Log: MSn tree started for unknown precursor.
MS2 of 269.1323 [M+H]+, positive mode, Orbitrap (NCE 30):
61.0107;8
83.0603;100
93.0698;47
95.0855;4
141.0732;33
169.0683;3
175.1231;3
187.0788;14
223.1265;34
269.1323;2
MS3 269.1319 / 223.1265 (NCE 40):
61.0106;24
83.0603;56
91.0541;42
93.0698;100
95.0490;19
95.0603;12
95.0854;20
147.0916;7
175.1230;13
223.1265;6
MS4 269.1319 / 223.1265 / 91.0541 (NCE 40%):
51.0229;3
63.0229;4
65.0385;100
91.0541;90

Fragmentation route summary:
C13H21N2O2S+, minus CH2O2 gives C12H19N2S+, minus C5H12N2S gives C7H7+
FORMULA	C13H20N2O2S
SMILES	CSCC1CCC(C(=O)O)(n2cc(C)cn2)CC1
